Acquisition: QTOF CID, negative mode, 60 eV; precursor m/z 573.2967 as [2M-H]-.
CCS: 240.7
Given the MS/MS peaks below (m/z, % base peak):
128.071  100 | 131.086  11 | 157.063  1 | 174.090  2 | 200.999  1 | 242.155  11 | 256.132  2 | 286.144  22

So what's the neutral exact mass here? 287.1521
Determine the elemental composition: C17H21NO3
Substructures: carboxylic acid, amide, benzene ring, pyrrolidine
What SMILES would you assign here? CC1(C(=O)O)CCN(C(=O)CCC=Cc2ccccc2)C1
